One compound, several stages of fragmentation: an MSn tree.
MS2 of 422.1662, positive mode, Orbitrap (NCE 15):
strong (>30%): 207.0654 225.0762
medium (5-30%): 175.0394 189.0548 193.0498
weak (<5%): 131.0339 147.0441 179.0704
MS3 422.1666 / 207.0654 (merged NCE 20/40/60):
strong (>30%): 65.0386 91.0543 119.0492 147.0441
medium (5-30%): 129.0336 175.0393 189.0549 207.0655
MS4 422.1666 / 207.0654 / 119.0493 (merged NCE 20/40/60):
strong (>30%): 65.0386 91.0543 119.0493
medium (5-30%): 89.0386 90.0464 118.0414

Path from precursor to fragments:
C17H28NO11+, minus C6H17NO7 gives C11H11O4+, minus C3H4O3 gives C8H7O+
ADDUCT	[M+NH4]+
FORMULA	C17H24O11
CLASS	Lipids and lipid-like molecules > Prenol lipids > Terpene glycosides
NP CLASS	Terpenoids > Monoterpenoids > Iridoids monoterpenoids
NAME	Gardenoside
SMILES	COC(=O)C1=COC(OC2OC(CO)C(O)C(O)C2O)C2C1C=CC2(O)CO
MAIN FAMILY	Rubiaceae
